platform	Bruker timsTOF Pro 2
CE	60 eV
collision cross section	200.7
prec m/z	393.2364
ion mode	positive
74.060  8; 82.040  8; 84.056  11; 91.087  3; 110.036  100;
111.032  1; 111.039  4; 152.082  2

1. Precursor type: [M+H]+
2. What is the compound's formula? C17H28N8O3
3. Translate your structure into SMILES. CC(C)n1nccc1NC(=O)NCC(O)CNC(=O)Nc1ccnn1C(C)C
